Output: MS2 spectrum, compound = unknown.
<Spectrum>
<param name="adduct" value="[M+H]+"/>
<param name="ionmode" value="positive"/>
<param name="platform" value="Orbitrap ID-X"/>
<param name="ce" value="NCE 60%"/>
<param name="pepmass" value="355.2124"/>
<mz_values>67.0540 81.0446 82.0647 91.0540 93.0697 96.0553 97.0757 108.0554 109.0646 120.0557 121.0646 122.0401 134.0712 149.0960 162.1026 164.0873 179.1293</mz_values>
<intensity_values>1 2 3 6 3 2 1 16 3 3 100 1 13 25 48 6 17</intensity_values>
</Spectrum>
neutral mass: 354.2056
fragments: 179.1293 C9H15N4+; 162.1026 C9H12N3+; 149.0960 C10H13O+; 121.0646 C8H9O+; 108.0554 C5H6N3+
diagnostic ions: 91.0540 = benzyl/tropylium
formula: C20H26N4O2
smiles: CCC(C(=O)NC1CCCN(c2cccnn2)C1)c1ccc(OC)cc1
